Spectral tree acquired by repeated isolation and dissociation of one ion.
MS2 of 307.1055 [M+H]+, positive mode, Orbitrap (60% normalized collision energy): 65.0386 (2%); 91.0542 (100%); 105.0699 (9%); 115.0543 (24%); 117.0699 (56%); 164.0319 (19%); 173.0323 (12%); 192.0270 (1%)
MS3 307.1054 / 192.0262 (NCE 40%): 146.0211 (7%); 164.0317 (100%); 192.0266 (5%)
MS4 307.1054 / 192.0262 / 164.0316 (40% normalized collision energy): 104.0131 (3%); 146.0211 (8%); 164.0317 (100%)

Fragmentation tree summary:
C16H14F3N2O+, minus C6H10FN gives C10H4F2NO+, minus CO gives C9H4F2N+
Question: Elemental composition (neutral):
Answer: C16H13F3N2O
Question: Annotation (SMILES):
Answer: C1(Cc2ccccc2)COC(c2ccc(C(F)(F)F)cn2)=N1
Question: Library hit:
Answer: (S)-4-Benzyl-2-(5-(trifluoromethyl)pyridin-2-yl)-4,5-dihydrooxazole
